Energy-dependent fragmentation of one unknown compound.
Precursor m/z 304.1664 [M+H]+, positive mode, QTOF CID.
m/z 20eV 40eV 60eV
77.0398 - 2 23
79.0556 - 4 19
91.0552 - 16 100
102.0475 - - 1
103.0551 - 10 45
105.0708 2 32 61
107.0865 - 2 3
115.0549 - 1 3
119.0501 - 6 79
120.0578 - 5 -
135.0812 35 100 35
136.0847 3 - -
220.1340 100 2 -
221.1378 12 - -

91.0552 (C7H7+) becomes the base peak at high energy, while 220.1340 (C13H18NO2+) holds that role at low energy.
- Assign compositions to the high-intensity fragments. 220.1340 C13H18NO2+, 135.0812 C9H11O+, 119.0501 C8H7O+, 105.0708 C8H9+, 103.0551 C8H7+, 91.0552 C7H7+, 79.0556 C6H7+, 77.0398 C6H5+
- Give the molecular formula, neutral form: C16H21N3O3
- Inferred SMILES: COCc1ccc(CN2CC(O)CC2c2nc(C)no2)cc1
